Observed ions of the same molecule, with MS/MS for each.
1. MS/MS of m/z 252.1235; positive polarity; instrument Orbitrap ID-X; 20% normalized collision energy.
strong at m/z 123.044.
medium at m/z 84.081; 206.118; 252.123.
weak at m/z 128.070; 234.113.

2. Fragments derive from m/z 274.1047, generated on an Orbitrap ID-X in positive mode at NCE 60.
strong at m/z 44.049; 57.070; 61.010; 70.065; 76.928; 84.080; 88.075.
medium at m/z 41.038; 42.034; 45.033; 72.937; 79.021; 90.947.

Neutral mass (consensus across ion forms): 251.1162 from 252.1235 as [M+H]+; 251.1155 from 274.1047 as [M+Na]+
1. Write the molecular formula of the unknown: C13H17NO4
2. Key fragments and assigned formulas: from the [M+H]+ precursor, 206.118 C12H16NO2+, 123.044 C7H7O2+, 84.081 C5H10N+
3. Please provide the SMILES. Cc1cc(C)c(C(=O)N2CCCCC2C(=O)O)o1
